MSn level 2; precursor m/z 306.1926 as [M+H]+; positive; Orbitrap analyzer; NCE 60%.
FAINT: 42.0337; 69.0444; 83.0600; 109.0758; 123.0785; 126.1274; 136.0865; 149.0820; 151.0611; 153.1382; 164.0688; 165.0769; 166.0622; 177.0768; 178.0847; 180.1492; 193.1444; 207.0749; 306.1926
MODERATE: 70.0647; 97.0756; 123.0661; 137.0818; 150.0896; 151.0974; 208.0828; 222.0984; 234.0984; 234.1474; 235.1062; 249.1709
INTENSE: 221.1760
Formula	C15H23N5O2
Groups	imidazole, pyrimidine
Smiles	CCCCCN1CCCn2c1nc1c2c(=O)n(C)c(=O)n1C
